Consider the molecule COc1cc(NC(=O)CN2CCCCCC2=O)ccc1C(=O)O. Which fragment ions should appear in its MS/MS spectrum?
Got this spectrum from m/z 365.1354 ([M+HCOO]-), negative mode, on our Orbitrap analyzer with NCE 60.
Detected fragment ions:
+++ 30-100%:
107.038 [C6H5NO-]	122.061 [C7H8NO-]	134.025 [C7H4NO2-]	178.015 [C8H4NO4-]
++ 5-30%:
151.028 [C7H5NO3-]	166.051 [C8H8NO3-]	179.083 [C9H11N2O2-]
+ 0-5%:
41.998 [CNO-]	44.998 [CHO2-]	92.051 [C6H6N-]	275.140 [C15H19N2O3-]
